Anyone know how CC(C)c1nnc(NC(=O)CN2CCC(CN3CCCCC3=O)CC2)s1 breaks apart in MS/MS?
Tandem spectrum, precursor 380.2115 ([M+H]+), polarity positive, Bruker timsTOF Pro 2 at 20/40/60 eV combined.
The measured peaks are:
82.066; 2 = C5H8N+ | 84.081; 5 = C5H10N+ | 110.097; 22 = C7H12N+ | 112.076; 4 = C6H10NO+ | 166.124; 24 = C10H16NO+ | 180.139; 4 = C11H18NO+ | 209.166; 86 = C12H21N2O+ | 380.212; 100 = C18H30N5O2S+
CCS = 191.0
